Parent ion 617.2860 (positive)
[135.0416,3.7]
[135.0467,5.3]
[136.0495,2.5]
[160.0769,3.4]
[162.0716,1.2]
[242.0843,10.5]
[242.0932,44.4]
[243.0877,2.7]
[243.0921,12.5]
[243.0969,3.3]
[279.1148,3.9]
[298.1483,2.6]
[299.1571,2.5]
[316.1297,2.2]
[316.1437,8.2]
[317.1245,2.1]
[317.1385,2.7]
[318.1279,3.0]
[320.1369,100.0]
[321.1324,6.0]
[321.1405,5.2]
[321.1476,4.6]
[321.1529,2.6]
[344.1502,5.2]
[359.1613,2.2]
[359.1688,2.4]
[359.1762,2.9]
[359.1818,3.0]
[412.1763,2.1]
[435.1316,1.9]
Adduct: [2M+Na]+
Formula: C17H19N3O2
Fragments: 320.1369 C17H19N3NaO2+
Smiles: COc1cccc(C(=O)Nc2cc(C#N)cn2C(C)(C)C)c1
Instrument: Bruker timsTOF Pro 2
Collision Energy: 40 eV
Ccs: 257.1
